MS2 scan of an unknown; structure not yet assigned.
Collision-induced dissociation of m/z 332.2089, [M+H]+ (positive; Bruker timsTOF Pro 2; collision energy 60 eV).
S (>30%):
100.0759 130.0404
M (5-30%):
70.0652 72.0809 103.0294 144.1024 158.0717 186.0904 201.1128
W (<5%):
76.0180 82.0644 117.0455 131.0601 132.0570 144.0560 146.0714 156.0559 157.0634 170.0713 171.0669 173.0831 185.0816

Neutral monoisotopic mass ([M+H]+): 332.2089 - 1.0073 = 331.2016 Da
Entry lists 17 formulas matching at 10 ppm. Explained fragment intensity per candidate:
C17H25N5O2 +2.4 ppm, 100%
C15H30N3O3P -2.6 ppm, 56%
C12H25F4N5O +6.3 ppm, 57%
C16H29NO6 +6.4 ppm, 55%
Since C17H25N5O2 explains more fragment intensity than any rival, it was chosen (+2.4 ppm, RDBE 8).
Main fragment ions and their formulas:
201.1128 C11H13N4+, loss of C6H13NO2
171.0669 C9H7N4+, loss of C8H19NO2
158.0717 C9H8N3+, loss of C8H18N2O2
144.1024 C7H14NO2+, loss of C10H12N4
130.0404 C7H4N3+, loss of C10H22N2O2
103.0294 C6H3N2+, loss of C11H23N3O2
100.0759 C5H10NO+, loss of C12H16N4O; methylene-morpholinium
72.0809 C4H10N+, loss of C13H16N4O2
70.0652 C4H8N+, loss of C13H18N4O2
Likely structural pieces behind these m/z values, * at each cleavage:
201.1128 *CN1CCN(c2ccc(C#N)nc2)CC1
144.1024 *CC(O)CN1CCOCC1
103.0294 *c1ccc(C#N)nc1
100.0759 *CN1CCOCC1
The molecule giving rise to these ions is N#Cc1ccc(N2CCN(CC(O)CN3CCOCC3)CC2)cn1 (C17H25N5O2).
